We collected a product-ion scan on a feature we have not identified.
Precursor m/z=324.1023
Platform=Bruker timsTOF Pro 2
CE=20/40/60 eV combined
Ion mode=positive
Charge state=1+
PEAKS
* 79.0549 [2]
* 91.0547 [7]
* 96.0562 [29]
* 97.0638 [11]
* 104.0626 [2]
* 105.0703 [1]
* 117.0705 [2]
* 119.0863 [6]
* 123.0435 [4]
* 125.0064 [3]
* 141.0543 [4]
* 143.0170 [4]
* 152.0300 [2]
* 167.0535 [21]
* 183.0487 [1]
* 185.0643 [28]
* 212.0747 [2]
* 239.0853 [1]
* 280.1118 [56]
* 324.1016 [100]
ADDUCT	[M+H]+
PRECURSOR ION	C14H18N3O4S+
FRAGMENTS	280.1118 C13H18N3O2S+, 185.0643 C9H13O2S+, 167.0535 C9H11OS+, 96.0562 C4H6N3+, 91.0547 C7H7+
DIAGNOSTIC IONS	91.0547 = benzyl/tropylium
FORMULA	C14H17N3O4S
SMILES	CC(C)c1cccc(S(=O)(=O)Nc2cnn(C)c2C(=O)O)c1
